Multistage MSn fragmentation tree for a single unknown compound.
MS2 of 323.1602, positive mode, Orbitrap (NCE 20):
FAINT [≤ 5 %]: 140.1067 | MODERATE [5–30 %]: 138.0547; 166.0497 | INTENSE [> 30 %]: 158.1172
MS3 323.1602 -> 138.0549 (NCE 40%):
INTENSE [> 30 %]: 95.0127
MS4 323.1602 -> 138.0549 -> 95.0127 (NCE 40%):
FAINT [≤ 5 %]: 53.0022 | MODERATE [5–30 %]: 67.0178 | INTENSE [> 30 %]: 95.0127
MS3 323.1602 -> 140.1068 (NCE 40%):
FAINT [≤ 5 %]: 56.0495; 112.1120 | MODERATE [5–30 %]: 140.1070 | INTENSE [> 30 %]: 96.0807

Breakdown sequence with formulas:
C16H23N2O5+ -(C9H15NO3)-> C7H8NO2+ -(C2H5N)-> C5H3O2+
C16H23N2O5+ -(C8H9NO4)-> C8H14NO+
- Which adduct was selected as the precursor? [M+H]+
- What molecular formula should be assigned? C16H22N2O5
- Enter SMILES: CC(NC(=O)c1ccco1)C(=O)N1CCCC(CCC(=O)O)C1
